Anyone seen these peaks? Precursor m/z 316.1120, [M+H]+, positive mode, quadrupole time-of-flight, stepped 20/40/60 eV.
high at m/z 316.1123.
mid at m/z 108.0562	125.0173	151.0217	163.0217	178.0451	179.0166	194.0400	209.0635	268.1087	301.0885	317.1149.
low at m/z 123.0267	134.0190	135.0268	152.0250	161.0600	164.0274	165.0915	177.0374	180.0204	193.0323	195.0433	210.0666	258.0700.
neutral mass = 315.1041
precursor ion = C16H18N3O2S+
formula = C16H17N3O2S
name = 4-(2,4-dimethoxyphenyl)-5-methyl-2-(1-methyl-1H-pyrazol-4-yl)-1,3-thiazole
smiles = COc1ccc(-c2nc(-c3cnn(C)c3)sc2C)c(OC)c1
